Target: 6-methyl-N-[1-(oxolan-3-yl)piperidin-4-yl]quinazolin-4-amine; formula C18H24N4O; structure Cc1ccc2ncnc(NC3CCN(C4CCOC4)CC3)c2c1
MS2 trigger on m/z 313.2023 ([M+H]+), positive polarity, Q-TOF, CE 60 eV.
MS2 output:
# medium (5–30 %)
71.0494	91.0547	94.0657	98.0971	110.0965	116.0501	126.0911	145.0764	152.1073	154.1226	160.0864
# strong (> 30 %)
70.0654	82.0655	83.0732	96.0812	143.0603
